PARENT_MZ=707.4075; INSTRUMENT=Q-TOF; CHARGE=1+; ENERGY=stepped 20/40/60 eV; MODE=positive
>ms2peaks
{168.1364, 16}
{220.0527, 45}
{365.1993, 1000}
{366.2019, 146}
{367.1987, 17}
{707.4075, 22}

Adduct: [2M+Na]+
Neutral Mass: 342.2089
Formula: C16H30N4O2S
Precursor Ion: C32H60N8NaO4S2+
Rdbe: 4
Smiles: CC(C)C(O)C(C)(C)CNC(=O)NCc1nnc(C(C)(C)C)s1
